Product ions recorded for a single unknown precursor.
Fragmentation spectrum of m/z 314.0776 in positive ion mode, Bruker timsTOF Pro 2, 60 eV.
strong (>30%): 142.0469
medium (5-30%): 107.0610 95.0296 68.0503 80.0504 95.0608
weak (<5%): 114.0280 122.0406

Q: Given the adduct [M+H]+, what is the neutral mass? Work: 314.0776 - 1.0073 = 313.0703 Da.
Elemental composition C13H13F2N3O2S (+2.1 ppm, RDBE 8), picked from 58 formulas within 10 ppm.
Assign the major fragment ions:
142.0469 C7H6F2N+, loss of C6H8N2O2S
95.0608 C5H7N2+, loss of C8H7F2NO2S
95.0296 C6H4F+, loss of C7H10FN3O2S
For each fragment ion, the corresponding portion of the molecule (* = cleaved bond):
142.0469 *N(C)c1cc(F)ccc1F
This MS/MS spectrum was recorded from CN(c1cc(F)ccc1F)S(=O)(=O)c1cnc2n1CCC2, which has the formula C13H13F2N3O2S.
